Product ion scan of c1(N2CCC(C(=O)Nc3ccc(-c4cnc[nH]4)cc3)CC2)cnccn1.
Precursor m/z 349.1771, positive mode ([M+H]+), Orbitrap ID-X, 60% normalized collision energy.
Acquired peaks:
172.0872:0.06 C10H10N3+
162.1027:0.21 C9H12N3+
160.0870:0.21 C9H10N3+
134.0714:0.27 C7H8N3+
133.0762:0.05 C8H9N2+
108.0557:1.00 C5H6N3+
97.0397:0.06
55.0544:0.07 C4H7+
